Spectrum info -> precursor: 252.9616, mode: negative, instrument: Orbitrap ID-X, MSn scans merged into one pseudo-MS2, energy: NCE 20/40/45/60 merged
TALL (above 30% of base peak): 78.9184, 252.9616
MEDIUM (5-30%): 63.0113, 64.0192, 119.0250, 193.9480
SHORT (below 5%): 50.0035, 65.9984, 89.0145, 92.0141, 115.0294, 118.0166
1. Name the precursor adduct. [M-H]-
2. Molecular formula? C9H7BrN2O2
3. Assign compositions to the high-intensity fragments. 193.9480 C7H3BrN2-; 115.0294 C7H3N2-; 78.9184 Br-
4. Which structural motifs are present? ester; methoxy; benzene ring; pyrazole; aryl bromide
5. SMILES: COC(=O)c1cc(Br)c2cn[nH]c2c1
